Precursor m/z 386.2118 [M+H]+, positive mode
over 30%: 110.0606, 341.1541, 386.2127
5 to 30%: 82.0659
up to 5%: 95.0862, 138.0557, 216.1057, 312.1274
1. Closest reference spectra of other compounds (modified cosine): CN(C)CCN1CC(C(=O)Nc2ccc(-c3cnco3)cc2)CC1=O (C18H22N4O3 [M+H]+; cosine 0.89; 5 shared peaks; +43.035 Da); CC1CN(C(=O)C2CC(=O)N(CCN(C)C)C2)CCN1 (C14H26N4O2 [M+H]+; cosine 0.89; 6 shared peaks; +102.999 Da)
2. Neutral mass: 385.2035
3. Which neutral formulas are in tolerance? C19H27N7S (-0.9 ppm), C18H31N3O4S (+2.6 ppm), C21H28ClN5 (+3.1 ppm), C17H34Cl2FN3O (-4.6 ppm); 58 CHNOPSFCl formulas within 10 ppm
4. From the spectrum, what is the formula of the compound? C18H31N3O4S
5. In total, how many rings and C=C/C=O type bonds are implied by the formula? 5
6. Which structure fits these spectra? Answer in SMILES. CN(C)CCN1CC(C(=O)N2CCS(=O)(=O)C3(CCCCC3)C2)CC1=O
7. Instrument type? Bruker timsTOF Pro 2
8. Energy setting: stepped 20/40/60 eV
9. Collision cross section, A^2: 189.8
